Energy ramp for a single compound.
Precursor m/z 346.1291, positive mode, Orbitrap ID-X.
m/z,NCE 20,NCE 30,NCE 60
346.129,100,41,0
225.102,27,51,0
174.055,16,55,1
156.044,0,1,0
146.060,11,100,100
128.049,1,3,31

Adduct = [M+H]+
Formula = C19H15N5O2
Smiles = O(c1nccnc1C#N)C1CCN(C(=O)c2nccc3ccccc23)C1
